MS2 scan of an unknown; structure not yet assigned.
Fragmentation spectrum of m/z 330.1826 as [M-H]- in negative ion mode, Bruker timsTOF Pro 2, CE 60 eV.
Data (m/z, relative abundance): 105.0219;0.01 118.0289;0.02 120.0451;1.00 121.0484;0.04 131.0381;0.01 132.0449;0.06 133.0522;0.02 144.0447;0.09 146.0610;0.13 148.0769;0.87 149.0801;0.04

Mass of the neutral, [M-H]- basis: 330.1826 + 1.0073 = 331.1899 Da
Exam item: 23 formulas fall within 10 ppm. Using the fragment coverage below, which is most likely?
C18H25N3O3 +0.9 ppm, 100%
C12H26N7O2P +4.0 ppm, 96%
C11H22FN9O2 +5.5 ppm, 96%
C14H21N9O +9.0 ppm, 96%
C18H25N3O3 is favoured by the fragmentation data (+0.9 ppm; RDBE 8).
Peak-by-peak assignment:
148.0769 C9H10NO-, loss of C9H14N2O2
146.0610 C9H8NO-, loss of C9H16N2O2
144.0447 C9H6NO-, loss of C9H18N2O2
132.0449 C8H6NO-, loss of C10H18N2O2
120.0451 C7H6NO-, loss of C11H18N2O2
Pieces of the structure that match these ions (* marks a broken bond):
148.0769 *N1CCCc2cccc(O)c21
146.0610 *N1CCCc2cccc(O)c21
Final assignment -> 4-(8-hydroxy-1,2,3,4-tetrahydroquinoline-1-carbonyl)-N,N-dimethylpiperidine-1-carboxamide, C18H25N3O3, C1CC(C(=O)N2CCCc3cccc(O)c32)CCN1C(=O)N(C)C
